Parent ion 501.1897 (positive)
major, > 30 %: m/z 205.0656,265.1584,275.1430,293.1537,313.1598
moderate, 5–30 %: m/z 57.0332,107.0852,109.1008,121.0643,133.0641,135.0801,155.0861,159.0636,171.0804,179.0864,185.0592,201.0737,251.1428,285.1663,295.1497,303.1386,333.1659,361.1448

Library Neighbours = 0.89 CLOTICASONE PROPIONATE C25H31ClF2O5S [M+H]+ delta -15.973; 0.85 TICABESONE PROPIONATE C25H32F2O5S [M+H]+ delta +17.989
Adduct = [M+H]+
Formula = C25H31F3O5S
Class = Steroid esters
Name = Fluticasone propionate
Smiles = CCC(=O)OC1(C(=O)SCF)C(C)CC2C3CC(F)C4=CC(=O)C=CC4(C)C3(F)C(O)CC21C
Instrument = Orbitrap ID-X
Collision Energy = 20% (normalized)
